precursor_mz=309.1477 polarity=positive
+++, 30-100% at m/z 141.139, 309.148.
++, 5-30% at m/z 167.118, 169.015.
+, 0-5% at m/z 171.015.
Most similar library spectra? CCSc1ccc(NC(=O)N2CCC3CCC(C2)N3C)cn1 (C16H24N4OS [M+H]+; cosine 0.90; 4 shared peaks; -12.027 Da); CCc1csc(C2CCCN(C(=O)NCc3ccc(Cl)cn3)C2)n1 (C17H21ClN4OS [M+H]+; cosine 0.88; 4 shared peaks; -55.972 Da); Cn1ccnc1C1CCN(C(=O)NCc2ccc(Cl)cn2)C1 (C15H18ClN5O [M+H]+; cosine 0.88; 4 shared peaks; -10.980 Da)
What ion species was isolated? [M+H]+
Neutral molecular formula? C15H21ClN4O
Any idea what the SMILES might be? CN1C2CCC1CN(C(=O)NCc1ccc(Cl)cn1)CC2
Identity: N-[(5-chloropyridin-2-yl)methyl]-9-methyl-3,9-diazabicyclo[4.2.1]nonane-3-carboxamide
MS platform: Bruker timsTOF Pro 2
Energy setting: 20 eV
CCS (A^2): 171.7
